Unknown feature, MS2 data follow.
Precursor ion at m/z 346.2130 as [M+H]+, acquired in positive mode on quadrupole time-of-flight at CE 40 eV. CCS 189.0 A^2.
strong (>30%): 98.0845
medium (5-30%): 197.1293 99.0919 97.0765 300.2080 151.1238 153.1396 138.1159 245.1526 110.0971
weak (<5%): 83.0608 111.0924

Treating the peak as [M+H]+ leaves a neutral of 346.2130 - 1.0073 = 345.2057 Da.
Mass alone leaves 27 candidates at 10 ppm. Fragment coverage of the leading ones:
C19H27N3O3 +1.4 ppm, 97%
C16H28FN3O4 -1.9 ppm, 91%
C14H28ClN7O +3.9 ppm, 91%
C13H28N7O2P +4.4 ppm, 97%
C12H24FN9O2 +5.9 ppm, 97%
Candidate C19H27N3O3 preferred (+1.4 ppm, RDBE 8); candidates such as C13H28N7O2P achieve the same coverage only with more heteroatom kinds.
Consistent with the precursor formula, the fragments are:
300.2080 C18H26N3O+, loss of formic acid (or H2O + CO) (CH2O2)
197.1293 C10H17N2O2+, loss of C9H11NO
153.1396 C9H17N2+, loss of C10H11NO3
151.1238 C9H15N2+, loss of C10H13NO3
99.0919 C5H11N2+, loss of C14H17NO3
98.0845 C5H10N2+, loss of C14H18NO3
97.0765 C5H9N2+, loss of C14H19NO3
Bond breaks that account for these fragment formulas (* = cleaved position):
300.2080 *C(C1CC1)N1CCN(CC(=O)Nc2cccc(C)c2C)CC1
197.1293 *CN1CCN(C(C(=O)O)C2CC2)CC1
153.1396 *CN1CCN(C(*)C2CC2)CC1
151.1238 *CN1CCN(C(*)C2CC2)CC1
Everything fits Cc1cccc(NC(=O)CN2CCN(C(C(=O)O)C3CC3)CC2)c1C, a C19H27N3O3 molecule.
